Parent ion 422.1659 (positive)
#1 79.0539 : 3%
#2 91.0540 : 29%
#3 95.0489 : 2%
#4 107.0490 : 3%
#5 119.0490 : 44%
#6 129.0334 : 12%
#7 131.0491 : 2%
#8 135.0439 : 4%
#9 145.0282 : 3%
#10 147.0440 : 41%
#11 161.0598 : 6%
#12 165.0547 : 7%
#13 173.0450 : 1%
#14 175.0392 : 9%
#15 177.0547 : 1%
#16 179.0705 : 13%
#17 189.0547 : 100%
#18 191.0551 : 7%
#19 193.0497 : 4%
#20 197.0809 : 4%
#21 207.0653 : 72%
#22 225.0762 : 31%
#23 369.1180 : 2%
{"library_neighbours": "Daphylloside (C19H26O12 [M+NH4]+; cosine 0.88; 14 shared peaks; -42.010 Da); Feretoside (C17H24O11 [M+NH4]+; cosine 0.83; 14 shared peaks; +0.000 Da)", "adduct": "[M+NH4]+", "candidate_formulas": "C17H24O11 (+0.5 ppm), C21H25ClN2O2S (-1.1 ppm), C15H20F3N6O2P (-4.1 ppm); 81 CHNOPSFCl formulas within 5 ppm", "formula": "C17H24O11", "class": "Lipids and lipid-like molecules > Prenol lipids > Terpene glycosides", "np_class": "Terpenoids > Monoterpenoids > Iridoids monoterpenoids", "smiles": "COC(=O)C1=COC(OC2OC(CO)C(O)C(O)C2O)C2C(CO)=CCC12O", "name": "Theviridoside", "reported_from": "Thevetia peruviana, Recordia reitzii, among others", "instrument": "Orbitrap ID-X", "collision_energy": "NCE 15/20/60 merged"}
